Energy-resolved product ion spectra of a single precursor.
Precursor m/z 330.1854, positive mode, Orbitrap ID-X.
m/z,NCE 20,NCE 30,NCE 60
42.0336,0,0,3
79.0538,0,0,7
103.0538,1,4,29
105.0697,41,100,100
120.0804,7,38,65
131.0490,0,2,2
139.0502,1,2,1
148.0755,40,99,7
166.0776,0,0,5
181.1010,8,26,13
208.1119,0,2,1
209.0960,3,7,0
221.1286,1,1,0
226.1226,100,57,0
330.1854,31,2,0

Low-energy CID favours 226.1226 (C15H16NO+), whereas high-energy CID favours 105.0697 (C8H9+).
Adduct:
[M+H]+
Interpreted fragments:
226.1226 C15H16NO+; 181.1010 C14H13+; 148.0755 C9H10NO+; 120.0804 C8H10N+; 105.0697 C8H9+; 103.0538 C8H7+
MolecularFormula:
C23H23NO
Connectivity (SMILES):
CC(NC(=O)C(C)(c1ccccc1)c1ccccc1)c1ccccc1
